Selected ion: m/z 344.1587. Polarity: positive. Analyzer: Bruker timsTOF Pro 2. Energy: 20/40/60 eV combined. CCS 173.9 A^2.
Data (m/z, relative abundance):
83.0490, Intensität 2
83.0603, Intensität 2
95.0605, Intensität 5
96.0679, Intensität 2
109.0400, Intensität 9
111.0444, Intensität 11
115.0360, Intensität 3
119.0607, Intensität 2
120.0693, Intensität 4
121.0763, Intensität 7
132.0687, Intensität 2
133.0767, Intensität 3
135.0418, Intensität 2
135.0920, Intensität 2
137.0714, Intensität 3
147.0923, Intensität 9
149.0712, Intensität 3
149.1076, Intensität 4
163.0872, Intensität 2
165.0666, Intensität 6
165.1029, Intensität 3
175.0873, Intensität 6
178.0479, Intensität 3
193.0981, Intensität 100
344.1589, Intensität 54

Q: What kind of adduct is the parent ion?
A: [M+H]+
Q: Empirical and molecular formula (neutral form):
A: C16H20F3N3O2
Q: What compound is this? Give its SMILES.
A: Cn1ccnc1C1OCCCC1C(=O)N1CC=C(C(F)(F)F)CC1
